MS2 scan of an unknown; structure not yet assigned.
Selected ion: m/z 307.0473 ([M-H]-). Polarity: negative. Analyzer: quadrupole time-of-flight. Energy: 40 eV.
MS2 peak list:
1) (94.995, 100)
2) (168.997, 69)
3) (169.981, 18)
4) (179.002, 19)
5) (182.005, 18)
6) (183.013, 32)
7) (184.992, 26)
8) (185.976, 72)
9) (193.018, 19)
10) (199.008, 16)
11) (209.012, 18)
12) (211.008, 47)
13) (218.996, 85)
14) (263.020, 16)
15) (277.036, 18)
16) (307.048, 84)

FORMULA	C12H12ClF3N2O2
SMILES	O=C(Nc1ccc(Cl)c(F)c1N1CCOCC1)C(F)F
